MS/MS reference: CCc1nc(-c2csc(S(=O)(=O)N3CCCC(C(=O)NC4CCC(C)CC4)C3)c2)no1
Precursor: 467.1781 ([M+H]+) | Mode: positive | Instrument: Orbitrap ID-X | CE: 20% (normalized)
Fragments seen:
97.1011|80
114.1277|595
191.0486|284
287.1428|399
326.0631|276
353.0736|27
354.0577|678
371.0845|573
372.0687|91
467.1784|1000
